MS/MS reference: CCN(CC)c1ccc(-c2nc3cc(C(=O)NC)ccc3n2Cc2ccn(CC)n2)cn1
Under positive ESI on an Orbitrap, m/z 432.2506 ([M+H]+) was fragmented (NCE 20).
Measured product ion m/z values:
#1 109.0755 (51) [C6H9N2+]
#2 119.0849 (3)
#3 293.1400 (5) [C17H17N4O+]
#4 375.2296 (6) [C22H27N6+]
#5 401.2090 (8) [C23H25N6O+]
#6 432.2512 (100) [C24H30N7O+]
